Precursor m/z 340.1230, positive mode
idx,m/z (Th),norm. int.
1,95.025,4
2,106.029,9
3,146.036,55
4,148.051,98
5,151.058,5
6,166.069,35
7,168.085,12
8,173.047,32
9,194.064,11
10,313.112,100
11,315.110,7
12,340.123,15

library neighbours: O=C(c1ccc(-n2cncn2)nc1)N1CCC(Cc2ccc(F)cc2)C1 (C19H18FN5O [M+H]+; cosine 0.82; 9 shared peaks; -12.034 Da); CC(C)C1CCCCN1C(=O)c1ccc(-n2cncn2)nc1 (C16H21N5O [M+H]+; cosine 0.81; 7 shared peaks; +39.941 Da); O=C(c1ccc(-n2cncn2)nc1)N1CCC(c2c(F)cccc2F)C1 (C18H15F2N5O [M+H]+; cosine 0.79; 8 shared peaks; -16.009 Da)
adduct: [M+H]+
formula: C17H17N5OS
fragments: 194.064 C10H12NOS+, 173.047 C8H5N4O+, 168.085 C9H14NS+, 166.069 C9H12NS+, 106.029 C6H4NO+
smiles: O=C(c1ccc(-n2cncn2)nc1)N1CCC(c2ccsc2)CC1
instrument: Bruker timsTOF Pro 2
collision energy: 40 eV
ccs: 195.0
